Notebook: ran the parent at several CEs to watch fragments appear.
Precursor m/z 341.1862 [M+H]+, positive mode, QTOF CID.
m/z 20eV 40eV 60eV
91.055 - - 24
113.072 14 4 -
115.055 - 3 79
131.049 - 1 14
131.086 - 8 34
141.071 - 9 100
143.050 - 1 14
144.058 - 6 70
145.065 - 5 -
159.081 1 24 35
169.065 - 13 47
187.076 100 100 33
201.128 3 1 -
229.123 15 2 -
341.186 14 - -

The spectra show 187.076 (C12H11O2+) as the strongest signal at low energy, with 141.071 (C11H9+) taking its place at high energy.
fragments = 229.123 C15H17O2+, 187.076 C12H11O2+, 169.065 C12H9O+, 159.081 C11H11O+, 144.058 C10H8O+, 143.050 C10H7O+, 141.071 C11H9+, 131.086 C10H11+
formula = C20H24N2O3
smiles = CC(C)c1ccc2c(c1)C1(CCO2)CC1C(=O)N(C)Cc1ccon1
